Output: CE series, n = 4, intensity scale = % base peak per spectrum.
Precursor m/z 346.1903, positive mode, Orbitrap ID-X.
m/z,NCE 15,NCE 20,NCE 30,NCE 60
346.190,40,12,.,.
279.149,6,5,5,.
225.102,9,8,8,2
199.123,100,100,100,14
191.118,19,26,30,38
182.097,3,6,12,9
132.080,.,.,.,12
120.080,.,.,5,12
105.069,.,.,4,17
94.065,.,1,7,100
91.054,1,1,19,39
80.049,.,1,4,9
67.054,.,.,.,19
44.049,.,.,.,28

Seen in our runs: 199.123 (C13H15N2+) tops the low-energy scan, 94.065 (C6H8N+) tops the high-energy scan.
adduct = [M+H]+
formula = C22H23N3O
smiles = Cc1ccc(NC(=O)N2CCn3cccc3C2c2ccccc2)cc1C
